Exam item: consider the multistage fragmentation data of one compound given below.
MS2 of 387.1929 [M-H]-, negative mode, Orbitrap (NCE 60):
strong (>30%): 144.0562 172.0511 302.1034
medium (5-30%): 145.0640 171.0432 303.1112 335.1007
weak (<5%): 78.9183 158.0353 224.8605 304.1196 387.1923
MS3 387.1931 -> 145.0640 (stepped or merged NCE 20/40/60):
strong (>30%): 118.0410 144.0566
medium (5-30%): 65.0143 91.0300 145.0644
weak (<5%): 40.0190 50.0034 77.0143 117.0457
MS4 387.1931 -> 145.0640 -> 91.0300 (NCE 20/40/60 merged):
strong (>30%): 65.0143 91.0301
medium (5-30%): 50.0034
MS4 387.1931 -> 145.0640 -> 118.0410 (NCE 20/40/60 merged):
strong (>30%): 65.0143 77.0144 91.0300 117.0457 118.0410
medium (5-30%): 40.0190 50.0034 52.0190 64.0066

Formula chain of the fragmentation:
C22H23N6O- -(C14H16N3O)-> C8H7N3- -(C2H3)-> C6H4N3-
formula	C22H24N6O
class	Organoheterocyclic compounds / Benzimidazoles
smiles	CC1CCCN1Cc1nc2ccc(NC(=O)c3ccc4c(cnn4C)c3)cc2[nH]1
